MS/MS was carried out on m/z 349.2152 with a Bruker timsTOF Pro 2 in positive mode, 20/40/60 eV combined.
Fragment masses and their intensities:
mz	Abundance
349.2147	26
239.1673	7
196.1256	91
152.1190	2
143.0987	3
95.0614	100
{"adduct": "[M+H]+", "formula": "C17H25FN6O", "smiles": "CN(Cc1noc(C2CC2)n1)CC1CC(F)CN1Cc1ccnn1C"}
